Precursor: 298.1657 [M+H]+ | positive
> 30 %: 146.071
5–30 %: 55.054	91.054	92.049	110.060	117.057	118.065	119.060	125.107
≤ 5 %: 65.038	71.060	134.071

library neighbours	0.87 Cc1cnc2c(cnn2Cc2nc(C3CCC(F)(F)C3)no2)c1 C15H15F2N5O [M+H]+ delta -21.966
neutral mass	297.1590
candidate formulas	C16H19N5O (-1.8 ppm), C11H19F4N5 (+2.6 ppm), C15H23NO5 (+2.7 ppm); 9 CHNOPSFCl formulas within 5 ppm
formula	C16H19N5O
fragments	146.071 C8H8N3+; 134.071 C7H8N3+; 125.107 C7H13N2+; 119.060 C7H7N2+; 55.054 C4H7+
groups	pyridine, pyrazole
smiles	C1CCC(c2noc(Cn3ncc4cc(C)cnc43)n2)CC1
instrument	Orbitrap ID-X
collision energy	NCE 60%
